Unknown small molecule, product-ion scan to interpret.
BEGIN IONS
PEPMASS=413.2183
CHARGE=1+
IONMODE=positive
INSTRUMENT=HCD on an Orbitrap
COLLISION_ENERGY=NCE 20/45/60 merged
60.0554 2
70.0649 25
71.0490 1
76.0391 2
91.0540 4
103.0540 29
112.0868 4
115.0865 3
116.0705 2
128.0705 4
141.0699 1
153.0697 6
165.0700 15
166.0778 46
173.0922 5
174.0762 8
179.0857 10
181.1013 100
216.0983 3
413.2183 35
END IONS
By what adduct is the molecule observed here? [M+H]+. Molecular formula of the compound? C22H28N4O4. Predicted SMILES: NC(N)=NCCCC(NC(=O)COCC(c1ccccc1)c1ccccc1)C(=O)O.
